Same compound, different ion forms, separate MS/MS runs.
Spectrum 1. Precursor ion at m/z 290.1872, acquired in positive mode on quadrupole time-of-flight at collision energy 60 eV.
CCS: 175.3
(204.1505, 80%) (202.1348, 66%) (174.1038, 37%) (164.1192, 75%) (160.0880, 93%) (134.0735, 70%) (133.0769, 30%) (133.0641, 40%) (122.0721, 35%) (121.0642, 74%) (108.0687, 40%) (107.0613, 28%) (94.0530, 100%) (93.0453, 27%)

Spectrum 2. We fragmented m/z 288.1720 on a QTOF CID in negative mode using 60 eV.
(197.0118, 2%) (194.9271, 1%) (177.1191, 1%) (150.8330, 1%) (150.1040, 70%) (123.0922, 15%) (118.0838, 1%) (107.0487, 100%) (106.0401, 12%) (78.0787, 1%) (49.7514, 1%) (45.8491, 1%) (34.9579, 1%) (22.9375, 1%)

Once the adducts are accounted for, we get 289.1799 from 290.1872 as [M+H]+, 289.1793 from 288.1720 as [M-H]-.
Assigned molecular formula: C16H23N3O2. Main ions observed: from the [M-H]- precursor, 150.1040 C8H12N3-, 123.0922 C7H11N2-, 107.0487 C7H7O-, 106.0401 C5H4N3-. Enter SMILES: CCCCc1cc(N2CC(C(=O)O)C(C3CC3)C2)ncn1.
